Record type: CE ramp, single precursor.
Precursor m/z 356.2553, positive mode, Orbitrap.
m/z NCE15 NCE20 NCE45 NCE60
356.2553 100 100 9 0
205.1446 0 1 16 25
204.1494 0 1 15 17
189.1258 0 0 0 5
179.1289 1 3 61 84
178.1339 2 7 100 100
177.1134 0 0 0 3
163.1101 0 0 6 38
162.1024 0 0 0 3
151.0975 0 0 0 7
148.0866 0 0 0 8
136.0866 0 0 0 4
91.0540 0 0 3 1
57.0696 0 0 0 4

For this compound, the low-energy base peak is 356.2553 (C19H30N7+) and the high-energy base peak is 178.1339 (C10H16N3+).
{"adduct": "[M+H]+", "fragments": "205.1446 C11H17N4+, 204.1494 C12H18N3+, 179.1289 C9H15N4+, 178.1339 C10H16N3+, 163.1101 C9H13N3+", "formula": "C19H29N7", "smiles": "CCNc1cc(C)nc(N2CCN(c3ccc(C(C)(C)C)nn3)CC2)n1"}
